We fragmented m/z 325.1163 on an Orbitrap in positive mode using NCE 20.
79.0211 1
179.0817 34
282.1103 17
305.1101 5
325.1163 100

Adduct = [M+H]+
Formula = C16H15F3N2O2
Fragments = 305.1101 C16H15F2N2O2+; 282.1103 C15H15F3NO+; 179.0817 C9H11N2O2+
Smiles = CN1C(=O)NC(c2cccc(C(F)(F)F)c2)C2=C1CCCC2=O
